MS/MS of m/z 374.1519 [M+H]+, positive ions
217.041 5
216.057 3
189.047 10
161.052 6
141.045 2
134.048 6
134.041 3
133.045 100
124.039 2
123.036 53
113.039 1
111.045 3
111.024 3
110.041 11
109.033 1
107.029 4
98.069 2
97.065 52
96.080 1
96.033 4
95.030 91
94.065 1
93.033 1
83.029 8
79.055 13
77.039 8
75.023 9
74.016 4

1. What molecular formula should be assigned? C19H20FN3O4
2. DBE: 11
3. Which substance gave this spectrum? 6-{1,8-dioxa-4-azaspiro[5.5]undecane-4-carbonyl}-2-(2-fluorophenyl)-2,3-dihydropyridazin-3-one
4. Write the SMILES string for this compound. O=C(c1ccc(=O)n(-c2ccccc2F)n1)N1CCOC2(CCCOC2)C1
5. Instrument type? Bruker timsTOF Pro 2
6. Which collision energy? 60 eV
7. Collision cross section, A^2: 184.4
